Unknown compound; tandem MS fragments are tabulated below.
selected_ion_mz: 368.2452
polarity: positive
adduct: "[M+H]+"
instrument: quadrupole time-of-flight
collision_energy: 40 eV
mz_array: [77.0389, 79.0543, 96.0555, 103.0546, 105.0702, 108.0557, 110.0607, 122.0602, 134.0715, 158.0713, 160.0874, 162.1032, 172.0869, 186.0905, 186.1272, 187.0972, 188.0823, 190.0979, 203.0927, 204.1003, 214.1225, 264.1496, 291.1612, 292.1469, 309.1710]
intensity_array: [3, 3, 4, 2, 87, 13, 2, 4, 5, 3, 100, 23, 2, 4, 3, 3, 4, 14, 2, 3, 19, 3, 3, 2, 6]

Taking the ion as [M+H]+, the neutral mass is 368.2452 - 1.0073 = 367.2379 Da.
With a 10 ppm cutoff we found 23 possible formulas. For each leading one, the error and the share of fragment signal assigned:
C18H30FN5O2 -1.2 ppm, 84%
C21H29N5O +1.9 ppm, 98%
C19H34N3O2P -2.6 ppm, 87%
C18H33N5OS -7.2 ppm, 85%
Final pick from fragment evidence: C21H29N5O, at +1.9 ppm, RDBE 10.
Going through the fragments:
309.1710 C18H21N4O+, loss of C3H9N
214.1225 C14H16NO+, loss of C7H14N4
190.0979 C10H12N3O+, loss of C11H18N2
162.1032 C9H12N3+, loss of C12H18N2O
160.0874 C9H10N3+, loss of C12H20N2O
108.0557 C5H6N3+, loss of C16H24N2O
105.0702 C8H9+, loss of C13H21N5O
Fragment-to-structure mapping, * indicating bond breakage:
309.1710 *Cc1cccc(CNC(=O)C2CCN(c3ncccn3)CC2)c1
190.0979 *C(=O)C1CCN(c2ncccn2)CC1
162.1032 *C1CCN(c2ncccn2)CC1
160.0874 *C1CCN(c2ncccn2)CC1
Hit: N-[(3-{[ethyl(methyl)amino]methyl}phenyl)methyl]-1-(pyrimidin-2-yl)piperidine-4-carboxamide, C21H29N5O, CCN(C)Cc1cccc(CNC(=O)C2CCN(c3ncccn3)CC2)c1
